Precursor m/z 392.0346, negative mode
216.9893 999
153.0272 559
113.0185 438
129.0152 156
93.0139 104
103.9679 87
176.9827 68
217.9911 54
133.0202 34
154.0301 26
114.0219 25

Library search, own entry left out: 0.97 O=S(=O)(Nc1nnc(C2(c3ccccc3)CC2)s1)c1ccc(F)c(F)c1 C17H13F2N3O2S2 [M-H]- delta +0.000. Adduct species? [M-H]-. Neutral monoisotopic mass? 393.0417. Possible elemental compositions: C17H13F2N3O2S2 (+0.4 ppm), C13H14Cl2FN5O4 (+3.0 ppm), C13H13ClF5NO5 (+4.2 ppm); 199 CHNOPSFCl formulas within 10 ppm. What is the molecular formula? C17H13F2N3O2S2. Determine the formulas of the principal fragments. 176.9827 C6H3F2O2S-; 93.0139 C6H2F-. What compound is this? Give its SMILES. O=S(=O)(Nc1nnc(C2(c3ccccc3)CC2)s1)c1cc(F)cc(F)c1. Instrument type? Bruker timsTOF Pro 2. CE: 60 eV. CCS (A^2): 187.3.
